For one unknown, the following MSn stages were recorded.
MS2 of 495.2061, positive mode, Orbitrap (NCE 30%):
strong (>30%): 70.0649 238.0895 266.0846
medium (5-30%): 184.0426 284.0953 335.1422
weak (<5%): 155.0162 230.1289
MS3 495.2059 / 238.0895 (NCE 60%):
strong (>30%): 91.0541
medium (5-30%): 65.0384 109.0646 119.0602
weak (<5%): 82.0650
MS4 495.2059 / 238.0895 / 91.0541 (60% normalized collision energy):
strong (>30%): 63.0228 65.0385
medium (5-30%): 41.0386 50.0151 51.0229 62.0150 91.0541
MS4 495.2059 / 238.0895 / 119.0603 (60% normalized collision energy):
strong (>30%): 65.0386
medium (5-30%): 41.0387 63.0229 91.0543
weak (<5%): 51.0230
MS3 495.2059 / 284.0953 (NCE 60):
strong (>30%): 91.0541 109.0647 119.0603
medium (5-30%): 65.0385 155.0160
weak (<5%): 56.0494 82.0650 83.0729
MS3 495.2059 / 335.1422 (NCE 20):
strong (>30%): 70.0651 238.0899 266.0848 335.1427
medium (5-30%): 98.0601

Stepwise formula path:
C26H31N4O4S+, minus C14H15N3O2 gives C12H16NO2S+, minus C5H9NO2S gives C7H7+
C26H31N4O4S+, minus C9H8N2O gives C17H23N2O3S+
adduct: [M+H]+
formula: C26H30N4O4S
name: 1-(4-METHYLBENZENESULFONYL)-3-{2-[3-(2-METHYLPHENYL)-1,2,4-OXADIAZOL-5-YL]PYRROLIDINE-1-CARBONYL}PIPERIDINE
smiles: Cc1ccc(S(=O)(=O)N2CCCC(C(=O)N3CCCC3c3nc(-c4ccccc4C)no3)C2)cc1
